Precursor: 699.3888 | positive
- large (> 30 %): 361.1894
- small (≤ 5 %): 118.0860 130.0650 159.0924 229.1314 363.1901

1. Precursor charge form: [2M+Na]+
2. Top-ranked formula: C21H26N2O2
3. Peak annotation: 361.1894 C21H26N2NaO2+
4. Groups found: amide; aniline nitrogen; benzene ring
5. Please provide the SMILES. CCCOc1ccc(CNc2cc(C(=O)NC3CC3)ccc2C)cc1
6. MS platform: Bruker timsTOF Pro 2
7. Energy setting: 60 eV
8. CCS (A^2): 257.7
